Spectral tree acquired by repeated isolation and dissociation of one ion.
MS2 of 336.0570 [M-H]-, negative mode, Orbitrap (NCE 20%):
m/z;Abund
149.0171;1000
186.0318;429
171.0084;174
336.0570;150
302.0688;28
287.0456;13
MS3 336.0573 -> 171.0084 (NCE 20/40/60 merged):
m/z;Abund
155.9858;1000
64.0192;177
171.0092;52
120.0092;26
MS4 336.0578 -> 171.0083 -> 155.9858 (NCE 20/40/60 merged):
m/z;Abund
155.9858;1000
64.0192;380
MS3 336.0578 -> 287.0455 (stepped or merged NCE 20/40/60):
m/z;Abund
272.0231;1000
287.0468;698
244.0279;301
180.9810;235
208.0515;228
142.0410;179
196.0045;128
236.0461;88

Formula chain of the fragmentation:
C15H15ClN3O2S- -(C8H9N2S)-> C7H6ClNO2-
Question: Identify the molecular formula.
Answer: C15H16ClN3O2S
Question: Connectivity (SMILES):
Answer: COc1cc(NC(=S)NCc2cccnc2)c(OC)cc1Cl
Question: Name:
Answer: 1-(4-chloro-2,5-dimethoxyphenyl)-3-(pyridin-3-ylmethyl)thiourea
